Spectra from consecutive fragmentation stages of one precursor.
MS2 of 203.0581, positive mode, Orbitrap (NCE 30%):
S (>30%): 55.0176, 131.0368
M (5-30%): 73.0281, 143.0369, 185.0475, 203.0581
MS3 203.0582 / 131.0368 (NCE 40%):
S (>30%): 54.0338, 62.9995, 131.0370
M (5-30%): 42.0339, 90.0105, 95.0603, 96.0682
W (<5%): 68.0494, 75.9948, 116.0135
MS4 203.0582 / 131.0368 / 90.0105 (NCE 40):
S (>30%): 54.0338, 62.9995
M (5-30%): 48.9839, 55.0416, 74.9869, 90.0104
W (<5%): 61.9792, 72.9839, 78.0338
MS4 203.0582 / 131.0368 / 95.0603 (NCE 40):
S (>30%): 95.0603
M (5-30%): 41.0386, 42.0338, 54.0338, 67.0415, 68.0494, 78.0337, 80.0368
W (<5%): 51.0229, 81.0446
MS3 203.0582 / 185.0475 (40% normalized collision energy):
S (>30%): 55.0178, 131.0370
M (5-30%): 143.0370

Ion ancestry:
C8H12ClN2O2+, minus C3H4O2 gives C5H8ClN2+, minus C2H3N gives C3H5ClN+
C8H12ClN2O2+, minus C3H4O2 gives C5H8ClN2+, minus ClH gives C5H7N2+
C8H12ClN2O2+, minus H2O gives C8H10ClN2O+
ADDUCT: [M+H]+
FORMULA: C8H11ClN2O2
SMILES: Cc1nn(CCC(=O)O)c(C)c1Cl
